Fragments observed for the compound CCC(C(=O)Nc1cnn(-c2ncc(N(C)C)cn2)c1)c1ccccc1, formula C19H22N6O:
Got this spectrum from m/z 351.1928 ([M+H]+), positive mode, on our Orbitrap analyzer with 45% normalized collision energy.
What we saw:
{"peak_mz": [91.0539, 99.0913, 119.0852, 138.0899, 149.0820, 151.0977, 153.0656, 178.1088, 205.1197, 233.1147, 351.1909], "intensity": [100, 3, 23, 3, 6, 11, 3, 45, 15, 5, 10]}
